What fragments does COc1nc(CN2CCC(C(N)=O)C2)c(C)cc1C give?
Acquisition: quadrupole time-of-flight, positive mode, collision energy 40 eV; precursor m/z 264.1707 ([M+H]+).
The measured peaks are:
**5 to 30%** 79.0548; 81.0705; 91.0548; 107.0734; 109.0652; 118.0654
**over 30%** 122.0968; 150.0916
CCS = 161.9
